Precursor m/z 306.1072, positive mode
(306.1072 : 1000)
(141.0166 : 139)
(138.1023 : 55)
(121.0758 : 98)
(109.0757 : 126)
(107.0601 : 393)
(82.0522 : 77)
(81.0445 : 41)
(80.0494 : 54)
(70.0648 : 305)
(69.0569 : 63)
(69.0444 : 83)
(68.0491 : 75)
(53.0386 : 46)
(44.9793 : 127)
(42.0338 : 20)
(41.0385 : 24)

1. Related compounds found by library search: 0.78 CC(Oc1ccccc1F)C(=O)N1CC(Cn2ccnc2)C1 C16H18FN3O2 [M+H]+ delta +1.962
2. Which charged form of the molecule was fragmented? [M+H]+
3. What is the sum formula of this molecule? C15H16FN3OS
4. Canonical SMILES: c1nccn1CC1CN(C(=O)CSc2ccc(F)cc2)C1
5. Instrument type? Orbitrap ID-X, MSn scans merged into one pseudo-MS2
6. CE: NCE 20/40/45/60 merged
